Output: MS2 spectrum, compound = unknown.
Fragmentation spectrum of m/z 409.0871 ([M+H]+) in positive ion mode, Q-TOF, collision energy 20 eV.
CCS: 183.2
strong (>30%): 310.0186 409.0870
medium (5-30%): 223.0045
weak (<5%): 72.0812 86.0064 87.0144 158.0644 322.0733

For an [M+H]+ ion, the uncharged species has mass 409.0871 - 1.0073 = 408.0798 Da.
Elemental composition C16H19F3N2O3S2 (+2.2 ppm, RDBE 7), picked from 245 formulas within 10 ppm.
Interpreting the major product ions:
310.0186 C11H11F3NO2S2+, loss of C5H9NO
86.0064 C3H4NS+, loss of C13H16F3NO3S
Proposed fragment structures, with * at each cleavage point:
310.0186 *C1CSCN1S(=O)(=O)c1ccc(C)c(C(F)(F)F)c1
86.0064 *C1CSCN1*
With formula C16H19F3N2O3S2, the structure that explains the spectrum is Cc1ccc(S(=O)(=O)N2CSCC2C(=O)N(C)C2CC2)cc1C(F)(F)F.
